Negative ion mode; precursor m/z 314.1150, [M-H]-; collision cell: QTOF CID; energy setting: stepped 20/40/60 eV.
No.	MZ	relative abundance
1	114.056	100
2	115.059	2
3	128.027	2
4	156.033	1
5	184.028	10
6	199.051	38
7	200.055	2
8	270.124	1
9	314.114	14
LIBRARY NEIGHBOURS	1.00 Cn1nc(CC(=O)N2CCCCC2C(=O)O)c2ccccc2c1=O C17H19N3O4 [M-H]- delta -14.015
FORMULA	C16H17N3O4
PRECURSOR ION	C16H16N3O4-
GROUPS	carboxylic acid, amide, benzene ring, pyrrolidine
SMILES	Cn1nc(CC(=O)N2CCCC2C(=O)O)c2ccccc2c1=O
